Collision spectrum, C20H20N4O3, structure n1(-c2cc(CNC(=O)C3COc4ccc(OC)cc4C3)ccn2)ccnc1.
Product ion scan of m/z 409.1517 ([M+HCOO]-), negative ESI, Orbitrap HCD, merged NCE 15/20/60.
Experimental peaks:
44.998 (4), 67.030 (3, C3H3N2-), 121.029 (3, C7H5O2-), 134.037 (4), 144.056 (9, C8H6N3-), 148.052 (50), 159.032 (5), 162.032 (16), 177.055 (7, C10H9O3-), 225.077 (9), 363.146 (100, C20H19N4O3-)
